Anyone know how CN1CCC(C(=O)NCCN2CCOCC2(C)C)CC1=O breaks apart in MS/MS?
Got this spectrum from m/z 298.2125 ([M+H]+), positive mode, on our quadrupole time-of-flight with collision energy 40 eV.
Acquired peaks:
| m/z | rel. int. | ion |
|---|---|---|
| 72.045 | 43 | C3H6NO+ |
| 94.066 | 68 | C6H8N+ |
| 112.076 | 435 | C6H10NO+ |
| 116.108 | 36 | C6H14NO+ |
| 122.061 | 48 | C7H8NO+ |
| 124.076 | 201 | C7H10NO+ |
| 139.087 | 186 | C7H11N2O+ |
| 140.071 | 221 | C7H10NO2+ |
| 142.123 | 42 | C8H16NO+ |
| 152.071 | 601 | C8H10NO2+ |
| 155.118 | 60 | C8H15N2O+ |
| 183.113 | 999 | C9H15N2O2+ |
